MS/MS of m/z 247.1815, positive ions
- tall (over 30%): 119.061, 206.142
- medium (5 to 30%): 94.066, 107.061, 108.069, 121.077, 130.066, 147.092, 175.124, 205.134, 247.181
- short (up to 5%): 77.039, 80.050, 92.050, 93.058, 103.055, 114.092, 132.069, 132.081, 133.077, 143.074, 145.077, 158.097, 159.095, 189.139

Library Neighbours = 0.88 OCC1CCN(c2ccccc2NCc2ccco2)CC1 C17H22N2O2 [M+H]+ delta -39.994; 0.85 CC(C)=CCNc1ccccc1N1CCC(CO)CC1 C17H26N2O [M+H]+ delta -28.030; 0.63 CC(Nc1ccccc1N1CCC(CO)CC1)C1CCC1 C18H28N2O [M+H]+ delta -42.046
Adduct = [M+H]+
Formula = C15H22N2O
Name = (1-{2-[(prop-2-en-1-yl)amino]phenyl}piperidin-4-yl)methanol
Smiles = C=CCNc1ccccc1N1CCC(CO)CC1
Instrument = Bruker timsTOF Pro 2
Collision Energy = 20/40/60 eV combined
Ccs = 155.3
